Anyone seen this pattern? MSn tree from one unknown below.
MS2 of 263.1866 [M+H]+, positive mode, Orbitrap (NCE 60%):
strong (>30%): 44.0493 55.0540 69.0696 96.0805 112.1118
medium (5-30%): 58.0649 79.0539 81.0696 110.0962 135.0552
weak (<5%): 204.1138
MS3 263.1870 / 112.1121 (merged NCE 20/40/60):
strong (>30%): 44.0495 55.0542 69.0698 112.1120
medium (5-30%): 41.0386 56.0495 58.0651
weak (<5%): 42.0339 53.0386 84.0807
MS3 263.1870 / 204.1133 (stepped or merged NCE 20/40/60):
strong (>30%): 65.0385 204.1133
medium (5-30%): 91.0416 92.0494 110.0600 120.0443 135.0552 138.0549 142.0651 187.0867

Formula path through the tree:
C14H23N4O+, minus C7H9N3O gives C7H14N+
C14H23N4O+, minus C3H9N gives C11H14N3O+
Predicted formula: C14H22N4O. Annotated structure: CC1CC(NC(=O)c2ccnc(CN)c2)CCN1C.
